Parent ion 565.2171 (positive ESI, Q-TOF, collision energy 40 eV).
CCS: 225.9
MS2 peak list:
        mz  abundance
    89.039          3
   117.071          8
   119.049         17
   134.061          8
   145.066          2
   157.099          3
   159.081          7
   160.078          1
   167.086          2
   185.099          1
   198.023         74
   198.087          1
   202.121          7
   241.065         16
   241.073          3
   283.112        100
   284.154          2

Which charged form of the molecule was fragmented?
[2M+H]+
Formula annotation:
C13H18N2O3S
Annotated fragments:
198.023 C8H8NO3S+, 134.061 C8H8NO+, 119.049 C8H7O+
Annotation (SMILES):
C=CCC(C)NC(=O)c1cccc(CS(N)(=O)=O)c1
